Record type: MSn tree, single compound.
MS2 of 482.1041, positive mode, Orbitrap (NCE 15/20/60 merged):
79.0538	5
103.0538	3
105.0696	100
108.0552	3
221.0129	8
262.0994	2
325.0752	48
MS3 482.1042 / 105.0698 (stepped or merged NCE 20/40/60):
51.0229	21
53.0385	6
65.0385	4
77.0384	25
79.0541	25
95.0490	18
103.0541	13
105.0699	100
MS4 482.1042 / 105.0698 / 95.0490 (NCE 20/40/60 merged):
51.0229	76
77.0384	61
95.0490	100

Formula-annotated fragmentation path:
C23H21ClN5O3S+, minus C15H12ClN5O3S gives C8H9+
adduct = [M+H]+
formula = C23H20ClN5O3S
smiles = COc1ccc(NC(=O)CSc2nc3nccnc3c(=O)n2Cc2ccc(C)cc2)cc1Cl
